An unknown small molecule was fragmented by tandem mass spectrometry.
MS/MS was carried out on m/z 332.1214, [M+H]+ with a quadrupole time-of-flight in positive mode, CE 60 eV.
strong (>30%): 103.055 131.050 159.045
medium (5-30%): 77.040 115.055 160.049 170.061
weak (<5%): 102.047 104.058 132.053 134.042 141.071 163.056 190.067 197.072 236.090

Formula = C17H15F2N3O2
Smiles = O=C(c1oc2ccccc2c1Cn1cccn1)N1CC(F)C(F)C1
